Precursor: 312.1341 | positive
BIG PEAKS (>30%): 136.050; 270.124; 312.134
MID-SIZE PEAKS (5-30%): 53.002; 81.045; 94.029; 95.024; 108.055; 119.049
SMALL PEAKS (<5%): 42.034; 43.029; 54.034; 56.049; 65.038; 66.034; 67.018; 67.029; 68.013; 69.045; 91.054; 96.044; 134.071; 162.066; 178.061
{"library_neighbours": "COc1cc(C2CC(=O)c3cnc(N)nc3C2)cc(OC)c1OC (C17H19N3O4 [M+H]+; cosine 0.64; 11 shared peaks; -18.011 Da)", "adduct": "[M+H]+", "formula": "C17H17N3O3", "fragments": "270.124 C15H16N3O2+; 136.050 C6H6N3O+; 119.049 C8H7O+; 108.055 C5H6N3+; 91.054 C7H7+; 53.002 C3HO+", "smiles": "COc1ccc(C2CC(=O)c3cnc(NC(C)=O)nc3C2)cc1", "instrument": "Orbitrap ID-X, MSn scans merged into one pseudo-MS2", "collision_energy": "NCE 20/30/40/60 merged"}
